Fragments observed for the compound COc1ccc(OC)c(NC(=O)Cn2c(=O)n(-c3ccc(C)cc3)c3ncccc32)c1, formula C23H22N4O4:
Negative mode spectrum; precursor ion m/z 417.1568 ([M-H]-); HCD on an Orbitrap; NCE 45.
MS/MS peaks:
**m (5–30 %)** 137.048 [C7H7NO2-]	149.011	164.035 [C8H6NO3-]	210.103 [C13H12N3-]	238.098 [C14H12N3O-]
**s (> 30 %)** 208.087 [C13H10N3-]	224.082 [C13H10N3O-]
